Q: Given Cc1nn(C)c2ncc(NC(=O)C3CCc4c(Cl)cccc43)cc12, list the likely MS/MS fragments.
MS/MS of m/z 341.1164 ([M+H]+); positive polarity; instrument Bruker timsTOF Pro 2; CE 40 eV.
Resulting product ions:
115.055;12[C9H7+]  116.062;12[C9H8+]  122.072;8  125.015;3[C7H6Cl+]  134.072;5[C7H8N3+]  136.088;4  146.072;3[C8H8N3+]  147.070;5  148.051;4  148.078;9  149.016;3[C9H6Cl+]  151.031;81[C9H8Cl+]  161.082;9[C8H9N4+]  162.090;47[C10H12NO+]  163.098;66[C8H11N4+]  164.082;7  189.078;100[C9H9N4O+]  191.093;5[C9H11N4O+]  341.117;66[C18H18ClN4O+]
